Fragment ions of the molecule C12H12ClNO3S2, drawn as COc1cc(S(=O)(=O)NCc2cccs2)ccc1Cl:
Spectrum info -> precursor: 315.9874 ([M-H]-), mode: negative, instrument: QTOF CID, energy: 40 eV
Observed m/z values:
64.970 24
82.996 100
111.001 37
125.989 39
126.995 27
140.997 6
141.982 30
173.967 6
189.949 8
204.973 21
219.985 12
235.994 15
